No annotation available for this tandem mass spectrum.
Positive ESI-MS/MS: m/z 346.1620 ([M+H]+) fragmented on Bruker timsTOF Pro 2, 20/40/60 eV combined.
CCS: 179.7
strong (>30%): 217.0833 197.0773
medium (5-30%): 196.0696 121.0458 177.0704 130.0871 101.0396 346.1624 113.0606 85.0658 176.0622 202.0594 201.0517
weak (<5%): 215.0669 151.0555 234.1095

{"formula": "C20H21F2NO2", "smiles": "O=C(NC(Cc1cccc(F)c1)c1cccc(F)c1)C1CCOCC1"}
